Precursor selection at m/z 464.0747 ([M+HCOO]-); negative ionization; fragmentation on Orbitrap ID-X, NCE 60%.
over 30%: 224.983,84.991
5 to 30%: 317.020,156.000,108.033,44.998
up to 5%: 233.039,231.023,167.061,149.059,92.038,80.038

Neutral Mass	419.0763
Formula	C16H16F3N3O5S
Smiles	CC(O)CNC(=O)c1ncc(S(=O)(=O)c2ccc(OC(F)(F)F)cc2)cc1N
